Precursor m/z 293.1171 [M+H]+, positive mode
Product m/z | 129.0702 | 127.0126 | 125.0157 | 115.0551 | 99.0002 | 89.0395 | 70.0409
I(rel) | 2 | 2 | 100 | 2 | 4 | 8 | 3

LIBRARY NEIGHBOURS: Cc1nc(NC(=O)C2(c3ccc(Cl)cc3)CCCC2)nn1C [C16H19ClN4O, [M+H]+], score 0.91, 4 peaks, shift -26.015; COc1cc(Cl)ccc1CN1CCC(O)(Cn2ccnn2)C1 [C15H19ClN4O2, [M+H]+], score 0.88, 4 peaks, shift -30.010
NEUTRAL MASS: 292.1091
CANDIDATE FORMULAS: C14H17ClN4O (+2.5 ppm), C16H17FO4 (-4.3 ppm), C12H13FN6O2 (+4.9 ppm); 39 CHNOPSFCl formulas within 10 ppm
FORMULA: C14H17ClN4O
DIAGNOSTIC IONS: 125.0157 = chlorobenzyl
SMILES: CC(Cc1ccc(Cl)cc1)NC(=O)C(C)n1cncn1
INSTRUMENT: Bruker timsTOF Pro 2
COLLISION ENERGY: 60 eV
CCS: 160.8
